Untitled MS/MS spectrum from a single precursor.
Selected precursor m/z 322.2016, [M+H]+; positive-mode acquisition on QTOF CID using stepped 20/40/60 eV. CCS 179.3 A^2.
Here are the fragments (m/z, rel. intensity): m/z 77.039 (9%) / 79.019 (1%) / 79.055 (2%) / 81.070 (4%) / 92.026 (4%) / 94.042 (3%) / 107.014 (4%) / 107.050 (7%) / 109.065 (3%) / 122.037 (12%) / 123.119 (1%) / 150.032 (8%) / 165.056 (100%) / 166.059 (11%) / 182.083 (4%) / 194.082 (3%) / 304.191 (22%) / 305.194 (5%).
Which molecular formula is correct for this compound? C18H27NO4. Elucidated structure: c1(C(=O)NCC(C)(O)C2CCCCC2)cc(OC)ccc1OC.
